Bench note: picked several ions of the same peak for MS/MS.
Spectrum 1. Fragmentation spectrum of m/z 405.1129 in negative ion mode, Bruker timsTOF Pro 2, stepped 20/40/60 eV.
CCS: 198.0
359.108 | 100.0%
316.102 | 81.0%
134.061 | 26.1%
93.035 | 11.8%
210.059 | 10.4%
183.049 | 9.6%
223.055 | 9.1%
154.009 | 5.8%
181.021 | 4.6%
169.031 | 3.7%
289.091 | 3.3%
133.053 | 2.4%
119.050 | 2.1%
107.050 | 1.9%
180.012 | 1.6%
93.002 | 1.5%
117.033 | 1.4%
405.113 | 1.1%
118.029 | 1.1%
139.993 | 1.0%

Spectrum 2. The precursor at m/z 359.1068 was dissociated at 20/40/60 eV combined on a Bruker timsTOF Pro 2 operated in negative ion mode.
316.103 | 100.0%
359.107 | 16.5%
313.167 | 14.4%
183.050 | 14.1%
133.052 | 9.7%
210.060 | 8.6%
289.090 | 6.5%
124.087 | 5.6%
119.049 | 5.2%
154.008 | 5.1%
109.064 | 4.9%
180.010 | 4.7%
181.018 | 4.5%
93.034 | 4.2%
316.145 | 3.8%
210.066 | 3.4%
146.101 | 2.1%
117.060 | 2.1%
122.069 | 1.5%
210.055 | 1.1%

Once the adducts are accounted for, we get 360.1147 from 405.1129 as [M+HCOO]-, 360.1141 from 359.1068 as [M-H]-.
1. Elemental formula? C18H20N2O4S
2. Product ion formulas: from the [M+HCOO]- precursor, 359.108 C18H19N2O4S-, 316.102 C17H18NO3S-, 210.059 C10H12NO2S-, 134.061 C8H8NO-, 93.035 C6H5O-
3. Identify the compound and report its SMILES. CCS(=O)(=O)c1ccc(CNC(=O)NC2COc3ccccc32)cc1
